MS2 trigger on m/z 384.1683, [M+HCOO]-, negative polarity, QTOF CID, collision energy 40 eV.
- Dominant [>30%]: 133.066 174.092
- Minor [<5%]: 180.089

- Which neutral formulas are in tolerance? C18H21N5O2 (+1.7 ppm), C14H26FNO7 (+2.3 ppm), C13H22ClN9 (+4.2 ppm); 33 CHNOPSFCl formulas within 10 ppm
- Identify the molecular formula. C18H21N5O2
- Anyone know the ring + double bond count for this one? 11
- What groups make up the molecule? urea; benzene ring; furan
- Give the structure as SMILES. Cc1c(C(C)NC(=O)NCc2nnc3n2CCC3)oc2ccccc12
